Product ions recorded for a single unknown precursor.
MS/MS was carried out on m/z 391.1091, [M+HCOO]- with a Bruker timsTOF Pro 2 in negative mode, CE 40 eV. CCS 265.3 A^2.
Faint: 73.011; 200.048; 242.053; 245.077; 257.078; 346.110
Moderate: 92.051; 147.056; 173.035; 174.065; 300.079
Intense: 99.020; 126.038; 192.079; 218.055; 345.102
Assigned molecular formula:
C16H18N4O3S
Present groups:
amide, benzene ring, thiazole
In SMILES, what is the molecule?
Cc1nc(CCC(=O)Nc2ccc(C(=O)NCC(N)=O)cc2)cs1
